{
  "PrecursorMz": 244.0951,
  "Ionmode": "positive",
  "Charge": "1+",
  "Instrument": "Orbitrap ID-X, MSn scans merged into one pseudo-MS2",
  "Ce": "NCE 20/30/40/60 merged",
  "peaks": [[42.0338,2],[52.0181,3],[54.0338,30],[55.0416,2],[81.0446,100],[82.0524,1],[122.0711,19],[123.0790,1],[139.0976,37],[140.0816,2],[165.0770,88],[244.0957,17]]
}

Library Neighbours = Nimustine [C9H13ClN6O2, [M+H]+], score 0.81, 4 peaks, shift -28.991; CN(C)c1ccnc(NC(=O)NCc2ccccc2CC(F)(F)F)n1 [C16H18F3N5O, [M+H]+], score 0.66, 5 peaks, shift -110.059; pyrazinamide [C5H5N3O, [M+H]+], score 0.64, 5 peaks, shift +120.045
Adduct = [M+Na]+
Candidate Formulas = C9H16FNO4 (-2.1 ppm), C12H15NO3 (+3.1 ppm), C10H17F2NS (+4.1 ppm)
Formula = C12H15NO3
Fragments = 54.0338 C3H4N+
Smiles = Cc1cc(C)cc(OCC2CNC(=O)O2)c1
Name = metaxalone
